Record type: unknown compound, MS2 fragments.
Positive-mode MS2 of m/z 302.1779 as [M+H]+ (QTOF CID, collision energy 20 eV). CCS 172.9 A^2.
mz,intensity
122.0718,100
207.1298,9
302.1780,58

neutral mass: 301.1703
precursor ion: C16H21FN5+
fragments: 207.1298 C12H16FN2+, 122.0718 C6H8N3+
formula: C16H20FN5
rdbe: 9
groups: tertiary amine, aniline nitrogen, benzene ring, piperazine, aryl fluoride
smiles: Fc1ccc(N2CCN(CCNc3cnccn3)CC2)cc1
